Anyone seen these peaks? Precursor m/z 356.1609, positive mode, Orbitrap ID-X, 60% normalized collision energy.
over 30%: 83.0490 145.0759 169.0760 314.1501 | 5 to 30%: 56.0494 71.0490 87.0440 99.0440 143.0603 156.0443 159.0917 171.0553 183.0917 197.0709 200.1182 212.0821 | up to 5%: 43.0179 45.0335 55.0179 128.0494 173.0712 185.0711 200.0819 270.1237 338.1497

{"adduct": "[M+H]+", "formula": "C19H21N3O4", "fragments": "314.1501 C17H20N3O3+, 169.0760 C11H9N2+, 145.0759 C9H9N2+, 99.0440 C5H7O2+, 83.0490 C5H7O+", "class": "Organoheterocyclic compounds / Quinolines and derivatives", "smiles": "C(=O)(c1ccnc2c(NC(C)=O)cccc12)N1CCC2(CC1)OCCO2", "name": "N-(4-{1,4-DIOXA-8-AZASPIRO[4.5]DECANE-8-CARBONYL}QUINOLIN-8-YL)ACETAMIDE"}
